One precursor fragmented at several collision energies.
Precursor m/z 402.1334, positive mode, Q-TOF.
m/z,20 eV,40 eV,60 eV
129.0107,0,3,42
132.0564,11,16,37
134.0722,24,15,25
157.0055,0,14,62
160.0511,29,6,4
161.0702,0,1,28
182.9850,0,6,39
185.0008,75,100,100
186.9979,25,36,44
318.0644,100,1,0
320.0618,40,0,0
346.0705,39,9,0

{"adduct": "[M+H]+", "fragments": "346.0705 C15H13ClN5O3+; 185.0008 C8H6ClO3+; 182.9850 C8H4ClO3+; 157.0055 C7H6ClO2+; 129.0107 C6H6ClO+", "formula": "C19H20ClN5O3", "smiles": "COc1cc(C(=O)Nc2ccc(-n3cnnn3)cc2)cc(Cl)c1OCC(C)C"}
